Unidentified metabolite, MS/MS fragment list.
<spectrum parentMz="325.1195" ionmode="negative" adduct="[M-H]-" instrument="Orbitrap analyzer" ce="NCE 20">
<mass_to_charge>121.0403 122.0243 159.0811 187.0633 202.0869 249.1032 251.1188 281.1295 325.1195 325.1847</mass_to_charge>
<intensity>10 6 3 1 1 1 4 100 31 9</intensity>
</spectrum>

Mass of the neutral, [M-H]- basis: 325.1195 + 1.0073 = 326.1268 Da
Tolerance 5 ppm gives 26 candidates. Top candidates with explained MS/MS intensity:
C9H20FN6O4P 0.0 ppm, 100%
C18H18N2O4 +0.4 ppm, 100%
C11H18N8O2S -1.7 ppm, 96%
C13H21F3N2O2S -2.5 ppm, 92%
C15H19FN2O5 -3.1 ppm, 100%
Parsimony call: C18H18N2O4 (+0.4 ppm, RDBE 11) beats C15H19FN2O5, which covers the fragments equally but needs more heteroatom kinds.
What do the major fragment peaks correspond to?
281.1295 C17H17N2O2-, loss of carbon dioxide (CO2)
251.1188 C16H15N2O-, loss of C2H2O3
122.0243 C6H4NO2-, loss of C12H13NO2
121.0403 C6H5N2O-, loss of C12H12O3
For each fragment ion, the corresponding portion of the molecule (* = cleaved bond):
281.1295 *c1ccnc(C(=O)NC(c2ccc(OC)cc2)C2CC2)c1
251.1188 *c1ccc(C(NC(=O)c2cc(*)ccn2)C2CC2)cc1
122.0243 *c1cc(C(=O)O)ccn1
121.0403 *NC(=O)c1cc(*)ccn1
It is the C18H18N2O4 compound drawn as COc1ccc(C(NC(=O)c2cc(C(=O)O)ccn2)C2CC2)cc1.
Because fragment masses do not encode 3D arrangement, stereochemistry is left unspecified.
